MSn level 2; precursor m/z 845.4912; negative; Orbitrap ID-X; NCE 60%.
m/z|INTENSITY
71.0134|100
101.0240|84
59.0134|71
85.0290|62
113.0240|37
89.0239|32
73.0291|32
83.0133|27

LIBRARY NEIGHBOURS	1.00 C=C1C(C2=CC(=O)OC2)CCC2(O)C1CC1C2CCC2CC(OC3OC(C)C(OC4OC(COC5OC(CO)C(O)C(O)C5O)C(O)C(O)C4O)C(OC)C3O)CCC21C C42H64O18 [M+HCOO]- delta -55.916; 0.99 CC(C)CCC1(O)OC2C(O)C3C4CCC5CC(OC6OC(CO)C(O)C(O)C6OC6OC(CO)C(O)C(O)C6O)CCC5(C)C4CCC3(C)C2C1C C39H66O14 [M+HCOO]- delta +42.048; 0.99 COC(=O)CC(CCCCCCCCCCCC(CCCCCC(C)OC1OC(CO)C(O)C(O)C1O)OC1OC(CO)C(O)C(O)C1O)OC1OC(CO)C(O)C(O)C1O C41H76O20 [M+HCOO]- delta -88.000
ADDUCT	[M+HCOO]-
FORMULA	C42H72O14
FRAGMENTS	113.0240 C5H5O3-, 101.0240 C4H5O3-, 89.0239 C3H5O3-, 85.0290 C4H5O2-, 83.0133 C4H3O2-, 73.0291 C3H5O2-, 71.0134 C3H3O2-, 59.0134 C2H3O2-
RDBE	7
CLASS	Lipids and lipid-like molecules > Steroids and steroid derivatives > Steroidal glycosides
SMILES	CC(CCC(OC1OC(CO)C(O)C(O)C1O)C(C)(C)O)C1CCC2(C)C3CC=C4C(CCC(OC5OC(CO)C(O)C(O)C5O)C4(C)C)C3(C)C(O)CC12C
NAME	Mogroside IIe
